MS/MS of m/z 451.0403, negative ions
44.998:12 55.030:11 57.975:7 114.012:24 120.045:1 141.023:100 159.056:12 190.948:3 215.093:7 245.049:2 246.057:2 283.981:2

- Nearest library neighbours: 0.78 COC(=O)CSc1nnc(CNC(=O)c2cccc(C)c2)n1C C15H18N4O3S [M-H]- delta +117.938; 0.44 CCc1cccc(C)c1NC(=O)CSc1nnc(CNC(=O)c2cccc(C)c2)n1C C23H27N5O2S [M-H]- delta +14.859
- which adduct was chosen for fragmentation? [M+HCOO]-
- Molecular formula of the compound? C18H16Cl2N4OS
- Compound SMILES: Cn1c(CNC(=O)c2ccccc2)nnc1SCc1ccc(Cl)c(Cl)c1
- Instrument: Orbitrap ID-X
- Which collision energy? NCE 60%
